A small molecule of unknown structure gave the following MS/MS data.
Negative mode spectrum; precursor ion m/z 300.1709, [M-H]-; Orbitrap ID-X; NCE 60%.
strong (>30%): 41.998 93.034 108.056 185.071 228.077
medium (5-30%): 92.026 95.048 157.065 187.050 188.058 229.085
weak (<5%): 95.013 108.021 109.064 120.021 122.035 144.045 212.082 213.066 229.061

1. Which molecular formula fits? C17H23N3O2
2. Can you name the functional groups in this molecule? amide, benzene ring, pyrazole
3. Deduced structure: CCCCCOc1ccc(C(=O)Nc2cc(C)nn2C)cc1
